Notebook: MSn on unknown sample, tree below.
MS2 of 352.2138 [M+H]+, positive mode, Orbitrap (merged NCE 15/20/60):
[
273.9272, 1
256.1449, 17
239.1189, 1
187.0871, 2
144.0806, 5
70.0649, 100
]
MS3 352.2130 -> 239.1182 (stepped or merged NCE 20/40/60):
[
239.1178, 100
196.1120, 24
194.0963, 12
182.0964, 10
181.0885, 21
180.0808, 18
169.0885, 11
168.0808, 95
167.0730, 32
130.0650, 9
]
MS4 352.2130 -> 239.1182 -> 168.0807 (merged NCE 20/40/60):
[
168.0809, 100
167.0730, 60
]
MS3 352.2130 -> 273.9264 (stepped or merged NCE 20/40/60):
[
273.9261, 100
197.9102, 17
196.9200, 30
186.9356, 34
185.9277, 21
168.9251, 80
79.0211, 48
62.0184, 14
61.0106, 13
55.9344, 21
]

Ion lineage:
C20H26N5O+ -(C5H11N3)-> C15H15N2O+
Which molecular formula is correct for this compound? C20H25N5O
Suggested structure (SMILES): c12ccccc1[nH]cc2CCNC(=O)N1CCCC1c1c(C)n[nH]c1C
Compound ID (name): 2-(3,5-dimethyl-1H-pyrazol-4-yl)-N-[2-(1H-indol-3-yl)ethyl]pyrrolidine-1-carboxamide
